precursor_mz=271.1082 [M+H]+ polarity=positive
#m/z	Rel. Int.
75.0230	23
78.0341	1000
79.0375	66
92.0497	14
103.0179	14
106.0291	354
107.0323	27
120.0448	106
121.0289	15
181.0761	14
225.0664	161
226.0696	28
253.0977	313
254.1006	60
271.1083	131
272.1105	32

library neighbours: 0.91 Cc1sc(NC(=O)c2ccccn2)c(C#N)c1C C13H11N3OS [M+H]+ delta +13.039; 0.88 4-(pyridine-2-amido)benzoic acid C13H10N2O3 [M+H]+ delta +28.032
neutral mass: 270.1004
candidate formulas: C10H17F3N2OS (-1.6 ppm), C15H14N2O3 (+1.8 ppm), C7H18N4O5S (+4.2 ppm), C10H14F4N2O2 (+6.6 ppm), C8H11FN8O2 (+7.5 ppm); 29 CHNOPSFCl formulas within 10 ppm
formula: C15H14N2O3
precursor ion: C15H15N2O3+
rdbe: 10
name: ethyl 4-(pyridine-2-amido)benzoate
smiles: CCOC(=O)c1ccc(NC(=O)c2ccccn2)cc1
instrument: Bruker timsTOF Pro 2
collision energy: 20/40/60 eV combined
ccs: 170.0
